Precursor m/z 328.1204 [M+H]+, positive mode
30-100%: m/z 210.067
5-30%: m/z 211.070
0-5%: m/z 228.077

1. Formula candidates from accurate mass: C11H17F4N5S (-2.9 ppm), C19H13N5O (+3.4 ppm), C12H23Cl2N3O3 (+4.5 ppm), C8H19ClFN9S (-7.8 ppm), C10H18F5NO5 (+8.0 ppm); 44 CHNOPSFCl formulas within 10 ppm
2. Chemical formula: C19H13N5O
3. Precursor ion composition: C19H14N5O+
4. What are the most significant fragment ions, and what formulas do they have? 210.067 C12H8N3O+
5. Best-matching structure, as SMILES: Cc1cc(-c2nc(-c3ccccc3)no2)nn1-c1cccc(C#N)c1
6. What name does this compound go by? 3-[5-methyl-3-(3-phenyl-1,2,4-oxadiazol-5-yl)-1H-pyrazol-1-yl]benzonitrile
7. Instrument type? Bruker timsTOF Pro 2
8. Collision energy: 20 eV
9. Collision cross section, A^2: 186.1
